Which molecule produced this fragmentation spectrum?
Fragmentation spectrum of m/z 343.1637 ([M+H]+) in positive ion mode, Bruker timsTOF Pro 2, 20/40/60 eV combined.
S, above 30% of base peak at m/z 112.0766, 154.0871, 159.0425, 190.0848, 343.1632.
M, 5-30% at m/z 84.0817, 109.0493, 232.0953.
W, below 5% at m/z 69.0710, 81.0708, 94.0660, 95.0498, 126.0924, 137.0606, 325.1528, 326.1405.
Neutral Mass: 342.1555
Precursor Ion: C17H22F3N2O2+
Fragments: 190.0848 C9H11F3N+; 159.0425 C8H6F3+; 154.0871 C8H12NO2+; 112.0766 C6H10NO+; 84.0817 C5H10N+
Formula: C17H21F3N2O2
Rdbe: 7
Groups: amide, lactam, benzene ring, trifluoromethyl
Smiles: CN(C(=O)CC1CCCCC(=O)N1)C(c1ccccc1)C(F)(F)F
